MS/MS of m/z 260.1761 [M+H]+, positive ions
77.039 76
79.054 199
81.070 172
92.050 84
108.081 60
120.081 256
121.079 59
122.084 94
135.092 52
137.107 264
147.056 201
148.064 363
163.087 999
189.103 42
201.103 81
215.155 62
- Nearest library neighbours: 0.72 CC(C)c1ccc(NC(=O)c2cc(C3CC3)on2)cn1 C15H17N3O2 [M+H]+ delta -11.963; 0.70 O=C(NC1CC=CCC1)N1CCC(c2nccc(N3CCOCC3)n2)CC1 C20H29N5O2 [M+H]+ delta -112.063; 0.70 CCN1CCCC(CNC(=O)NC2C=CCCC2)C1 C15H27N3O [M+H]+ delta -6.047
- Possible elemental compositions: C15H21N3O (+1.4 ppm), C13H26NO2P (-5.0 ppm), C14H26ClNO (-5.7 ppm); 6 CHNOPSFCl formulas within 10 ppm
- From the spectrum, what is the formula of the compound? C15H21N3O
- Elemental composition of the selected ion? C15H22N3O+
- Compound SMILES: CC(C)c1ccc(NC(=O)C2CC(N)C3CC23)cn1
- Instrument: Bruker timsTOF Pro 2
- Which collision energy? 40 eV
- Collision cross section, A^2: 165.5
